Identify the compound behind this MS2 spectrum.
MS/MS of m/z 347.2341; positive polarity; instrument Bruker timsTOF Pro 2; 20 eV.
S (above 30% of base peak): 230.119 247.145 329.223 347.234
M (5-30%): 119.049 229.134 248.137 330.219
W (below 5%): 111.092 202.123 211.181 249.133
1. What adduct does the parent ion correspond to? [M+H]+
2. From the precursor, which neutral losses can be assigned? H2O (water) to 329.223
3. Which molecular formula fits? C20H30N2O3
4. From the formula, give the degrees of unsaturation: 7
5. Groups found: amide, alcohol, benzene ring, piperidine
6. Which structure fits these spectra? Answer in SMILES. CCC(C)(CCO)NC(=O)C1CCCN(C(=O)c2ccc(C)cc2)C1
7. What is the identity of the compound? N-(1-hydroxy-3-methylpentan-3-yl)-1-(4-methylbenzoyl)piperidine-3-carboxamide
